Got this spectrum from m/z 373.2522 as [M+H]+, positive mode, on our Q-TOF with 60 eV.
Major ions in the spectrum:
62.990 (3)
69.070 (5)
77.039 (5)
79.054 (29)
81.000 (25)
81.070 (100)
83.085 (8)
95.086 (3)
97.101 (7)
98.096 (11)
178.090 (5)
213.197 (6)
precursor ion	C19H37N2O3S+
formula	C19H36N2O3S
smiles	N(C(=O)NCCC1CC(C)CC(C)(C)C1)C1CCCC(S(C)(=O)=O)C1
